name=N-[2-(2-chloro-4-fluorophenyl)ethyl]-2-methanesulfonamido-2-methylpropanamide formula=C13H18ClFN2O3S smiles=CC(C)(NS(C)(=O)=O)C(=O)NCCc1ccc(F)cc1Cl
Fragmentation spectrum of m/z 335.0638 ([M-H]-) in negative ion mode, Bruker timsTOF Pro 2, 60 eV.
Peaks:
63.962[10], 76.970[4], 77.979[13], 78.973[53], 78.986[18],
93.997[100], 101.071[8], 101.075[3], 119.004[2], 134.027[12],
143.005[11]
CCS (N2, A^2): 170.9
